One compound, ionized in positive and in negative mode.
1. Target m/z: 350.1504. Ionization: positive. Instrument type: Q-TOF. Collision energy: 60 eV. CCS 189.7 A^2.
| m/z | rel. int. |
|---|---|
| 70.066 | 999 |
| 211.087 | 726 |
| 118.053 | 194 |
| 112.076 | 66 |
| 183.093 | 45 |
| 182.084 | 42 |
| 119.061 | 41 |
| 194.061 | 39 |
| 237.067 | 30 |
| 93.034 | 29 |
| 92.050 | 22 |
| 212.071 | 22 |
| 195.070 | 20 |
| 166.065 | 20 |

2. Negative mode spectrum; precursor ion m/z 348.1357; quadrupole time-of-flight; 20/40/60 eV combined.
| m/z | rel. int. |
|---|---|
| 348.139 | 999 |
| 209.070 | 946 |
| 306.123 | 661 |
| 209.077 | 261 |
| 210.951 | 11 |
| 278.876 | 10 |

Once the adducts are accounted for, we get 349.1431 from 350.1504 as [M+H]+, 349.1430 from 348.1357 as [M-H]-.
Question: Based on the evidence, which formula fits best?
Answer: C20H19N3O3
Question: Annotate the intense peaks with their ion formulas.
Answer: from the [M-H]- precursor, 306.123 C18H16N3O2-, 209.070 C13H9N2O-
Question: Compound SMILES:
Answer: CC(=O)N1CCCC1C(=O)Nc1ccc(-c2nc3ccccc3o2)cc1
